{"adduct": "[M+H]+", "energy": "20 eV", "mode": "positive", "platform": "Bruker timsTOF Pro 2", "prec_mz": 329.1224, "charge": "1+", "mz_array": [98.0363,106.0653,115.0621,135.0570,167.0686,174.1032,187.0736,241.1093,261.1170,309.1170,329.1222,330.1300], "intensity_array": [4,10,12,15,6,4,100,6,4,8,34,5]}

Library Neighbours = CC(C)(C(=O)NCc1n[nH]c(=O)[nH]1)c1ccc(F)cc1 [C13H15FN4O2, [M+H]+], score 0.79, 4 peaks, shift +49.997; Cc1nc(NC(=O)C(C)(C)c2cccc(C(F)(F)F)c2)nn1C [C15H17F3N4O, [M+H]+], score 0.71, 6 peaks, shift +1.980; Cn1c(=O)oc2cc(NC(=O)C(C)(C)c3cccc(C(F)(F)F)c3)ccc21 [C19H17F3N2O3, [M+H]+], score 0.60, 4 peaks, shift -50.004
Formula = C14H15F3N4O2
Smiles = C(C)(C)(C(=O)NCc1n[nH]c(=O)[nH]1)c1cccc(C(F)(F)F)c1
